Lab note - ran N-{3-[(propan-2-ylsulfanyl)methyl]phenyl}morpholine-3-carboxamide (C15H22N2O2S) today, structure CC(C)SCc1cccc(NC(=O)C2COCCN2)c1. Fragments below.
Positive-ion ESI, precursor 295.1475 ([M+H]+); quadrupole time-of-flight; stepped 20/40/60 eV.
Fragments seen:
84.045|0.04,86.061|1.00,106.066|0.03,108.081|0.03,191.119|0.06,219.114|0.07,295.148|0.03
Collision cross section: 171.9
